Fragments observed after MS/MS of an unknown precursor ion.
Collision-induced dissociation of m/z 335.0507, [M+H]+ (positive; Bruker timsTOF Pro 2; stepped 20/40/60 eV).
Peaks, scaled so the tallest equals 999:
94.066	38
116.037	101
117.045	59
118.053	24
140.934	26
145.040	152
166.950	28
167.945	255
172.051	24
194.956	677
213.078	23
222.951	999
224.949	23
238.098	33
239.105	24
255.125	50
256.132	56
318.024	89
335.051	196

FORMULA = C14H15BrN4O
SMILES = c1nn2cccc(C(=O)N3CC4CCC4(N)C3)c2c1Br
